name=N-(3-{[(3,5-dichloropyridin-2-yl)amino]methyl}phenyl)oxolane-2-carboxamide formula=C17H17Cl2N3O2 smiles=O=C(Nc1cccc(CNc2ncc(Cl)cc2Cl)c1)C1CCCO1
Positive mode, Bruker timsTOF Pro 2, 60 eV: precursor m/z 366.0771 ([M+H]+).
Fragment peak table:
LARGE (30-100%): [79.055 91.055 106.066 108.082 134.060 143.074]
MEDIUM (5-30%): [77.040 117.059 120.081 130.066 131.081 176.108]
